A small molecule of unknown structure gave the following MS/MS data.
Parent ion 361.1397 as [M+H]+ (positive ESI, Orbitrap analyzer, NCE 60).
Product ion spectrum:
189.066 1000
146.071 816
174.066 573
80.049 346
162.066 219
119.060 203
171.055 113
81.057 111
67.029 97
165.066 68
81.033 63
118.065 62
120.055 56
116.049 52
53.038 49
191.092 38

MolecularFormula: C19H16N6O2
Structural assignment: O=C(c1cc(-c2ccccc2)n[nH]1)N1CCc2nc3cc[nH]n3c(=O)c2C1
